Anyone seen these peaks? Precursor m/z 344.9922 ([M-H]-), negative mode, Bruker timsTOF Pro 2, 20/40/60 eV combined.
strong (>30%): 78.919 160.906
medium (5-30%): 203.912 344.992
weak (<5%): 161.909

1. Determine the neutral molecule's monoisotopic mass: 345.9987
2. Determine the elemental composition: C12H15BrN2O3S
3. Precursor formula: C12H14BrN2O3S-
4. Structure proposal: O=C(NCCC(=O)N1CCOCC1)c1cc(Br)cs1
